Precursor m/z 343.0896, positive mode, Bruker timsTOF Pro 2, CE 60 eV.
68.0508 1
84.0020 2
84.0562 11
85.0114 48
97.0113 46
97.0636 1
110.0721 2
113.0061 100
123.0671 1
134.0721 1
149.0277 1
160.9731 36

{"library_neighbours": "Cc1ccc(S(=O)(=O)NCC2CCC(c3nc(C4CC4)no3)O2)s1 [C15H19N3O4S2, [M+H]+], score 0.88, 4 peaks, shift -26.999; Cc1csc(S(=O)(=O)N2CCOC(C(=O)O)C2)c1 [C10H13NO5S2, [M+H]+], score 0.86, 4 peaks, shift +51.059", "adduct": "[M+H]+", "neutral_mass": "342.0820", "candidate_formulas": "C13H18N4O3S2 (+0.9 ppm), C11H19ClN2O8 (-2.0 ppm), C10H20Cl2N6OS (+7.9 ppm), C24H10N2O (+8.8 ppm); 106 CHNOPSFCl formulas within 10 ppm", "formula": "C13H18N4O3S2", "smiles": "COC1CC(c2nncn2C)N(S(=O)(=O)c2ccc(C)s2)C1", "name": "3-[(2S,4R)-4-methoxy-1-[(5-methylthiophen-2-yl)sulfonyl]pyrrolidin-2-yl]-4-methyl-4H-1,2,4-triazole"}
